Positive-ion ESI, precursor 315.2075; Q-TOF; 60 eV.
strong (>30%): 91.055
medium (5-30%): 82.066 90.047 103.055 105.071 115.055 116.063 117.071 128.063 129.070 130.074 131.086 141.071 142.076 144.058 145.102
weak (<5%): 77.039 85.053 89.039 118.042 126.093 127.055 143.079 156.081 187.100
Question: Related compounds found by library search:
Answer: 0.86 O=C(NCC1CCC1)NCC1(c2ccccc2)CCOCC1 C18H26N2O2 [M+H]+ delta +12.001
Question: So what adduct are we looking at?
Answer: [M+H]+
Question: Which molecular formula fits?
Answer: C19H26N2O2
Question: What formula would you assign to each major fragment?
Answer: 128.063 C10H8+, 115.055 C9H7+, 91.055 C7H7+
Question: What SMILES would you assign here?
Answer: O=C(c1ccc(CN2CCCC2)cc1)N1CCOCC1C1CC1
